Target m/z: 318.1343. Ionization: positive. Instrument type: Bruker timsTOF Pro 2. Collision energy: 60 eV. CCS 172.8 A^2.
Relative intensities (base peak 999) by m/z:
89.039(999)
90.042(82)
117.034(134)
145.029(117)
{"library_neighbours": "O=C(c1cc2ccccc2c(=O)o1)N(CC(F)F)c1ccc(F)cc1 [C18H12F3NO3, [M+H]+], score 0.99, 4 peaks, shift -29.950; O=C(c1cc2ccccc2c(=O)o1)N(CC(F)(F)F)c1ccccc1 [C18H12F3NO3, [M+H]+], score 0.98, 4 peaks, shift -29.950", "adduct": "[M+H]+", "formula": "C17H19NO5", "fragments": "145.029 C9H5O2+; 117.034 C8H5O+", "smiles": "COCC1CC(OC)CN1C(=O)c1cc2ccccc2c(=O)o1"}
